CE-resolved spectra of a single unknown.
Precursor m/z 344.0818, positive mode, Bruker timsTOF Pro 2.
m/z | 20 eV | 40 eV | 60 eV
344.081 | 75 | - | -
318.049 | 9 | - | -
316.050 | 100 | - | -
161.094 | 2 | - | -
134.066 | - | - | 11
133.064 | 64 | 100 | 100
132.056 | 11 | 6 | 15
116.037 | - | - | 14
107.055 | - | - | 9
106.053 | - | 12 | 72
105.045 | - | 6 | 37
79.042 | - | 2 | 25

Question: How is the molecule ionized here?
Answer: [M+H]+
Question: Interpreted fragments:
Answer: 316.050 C13H10N5O3S+; 132.056 C7H6N3+; 116.037 C7H4N2+; 106.053 C6H6N2+; 105.045 C6H5N2+
Question: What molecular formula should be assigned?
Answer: C15H13N5O3S
Question: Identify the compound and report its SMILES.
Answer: CCc1noc2ncc(S(=O)(=O)Nc3cccc4[nH]ncc34)cc12
